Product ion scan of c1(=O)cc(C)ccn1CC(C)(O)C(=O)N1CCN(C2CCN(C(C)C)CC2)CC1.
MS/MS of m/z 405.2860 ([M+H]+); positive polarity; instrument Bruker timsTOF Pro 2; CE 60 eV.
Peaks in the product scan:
- 166.0867 (999) (C9H12NO2+)
- 126.1282 (167) (C8H16N+)
- 124.0762 (35) (C7H10NO+)
- 123.0685 (40)
- 110.0607 (419) (C6H8NO+)
- 92.0502 (45) (C6H6N+)
- 84.0816 (127) (C5H10N+)
